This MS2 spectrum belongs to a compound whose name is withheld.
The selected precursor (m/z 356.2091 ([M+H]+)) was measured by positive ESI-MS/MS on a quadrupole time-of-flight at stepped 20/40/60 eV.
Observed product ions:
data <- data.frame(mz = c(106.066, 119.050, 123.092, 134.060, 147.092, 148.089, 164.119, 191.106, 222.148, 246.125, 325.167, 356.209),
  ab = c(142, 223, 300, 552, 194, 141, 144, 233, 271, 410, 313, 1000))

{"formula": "C19H25N5O2", "groups": "amide, lactam, secondary amine, benzene ring, pyrazole", "smiles": "Cc1nn(C)c(C)c1C1C(NCc2cccc(C(N)=O)c2)CC(=O)N1C", "name": "3-({[(2S,3R)-1-methyl-5-oxo-2-(1,3,5-trimethyl-1H-pyrazol-4-yl)pyrrolidin-3-yl]amino}methyl)benzamide"}
